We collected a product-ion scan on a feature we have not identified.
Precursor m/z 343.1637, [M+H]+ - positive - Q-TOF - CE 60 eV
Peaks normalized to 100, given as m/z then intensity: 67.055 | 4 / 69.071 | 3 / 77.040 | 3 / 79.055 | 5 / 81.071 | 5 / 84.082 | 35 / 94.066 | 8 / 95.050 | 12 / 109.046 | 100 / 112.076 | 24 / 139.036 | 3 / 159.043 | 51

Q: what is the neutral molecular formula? C17H21F3N2O2. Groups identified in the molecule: amide; lactam; benzene ring; trifluoromethyl. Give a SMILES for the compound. C1CCCC(CC(=O)N(C)C(c2ccccc2)C(F)(F)F)NC1=O. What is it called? N-methyl-2-(7-oxoazepan-2-yl)-N-(2,2,2-trifluoro-1-phenylethyl)acetamide.
